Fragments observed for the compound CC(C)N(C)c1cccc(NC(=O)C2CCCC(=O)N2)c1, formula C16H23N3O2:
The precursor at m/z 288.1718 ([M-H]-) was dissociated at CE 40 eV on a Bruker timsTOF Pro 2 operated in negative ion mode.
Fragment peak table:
96.0458 7
119.0614 8
120.0692 29
121.0768 8
147.0565 62
163.1240 45
244.1090 100
258.1246 13
288.1701 7
